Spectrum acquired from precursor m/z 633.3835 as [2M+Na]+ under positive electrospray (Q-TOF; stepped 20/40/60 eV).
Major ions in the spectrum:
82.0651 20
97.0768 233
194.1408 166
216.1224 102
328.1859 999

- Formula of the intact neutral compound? C14H23N7O
- Annotate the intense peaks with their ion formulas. 328.1859 C14H23N7NaO+, 216.1224 C9H15N5Na+, 194.1408 C9H16N5+, 97.0768 C5H9N2+
- What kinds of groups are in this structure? tertiary amine, pyrrolidine
- Top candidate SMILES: C(c1nnnn1CCC)N1CCCC1c1noc(C(C)C)n1
